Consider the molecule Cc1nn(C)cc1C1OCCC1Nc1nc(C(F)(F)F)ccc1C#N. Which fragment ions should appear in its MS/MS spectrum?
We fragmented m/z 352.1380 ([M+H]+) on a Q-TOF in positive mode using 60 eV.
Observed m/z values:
200.044 (36), 198.045 (12), 181.046 (13), 180.037 (100), 173.033 (15), 171.017 (15), 153.026 (64), 146.022 (8), 130.040 (11), 126.016 (22), 109.077 (13), 103.030 (9)
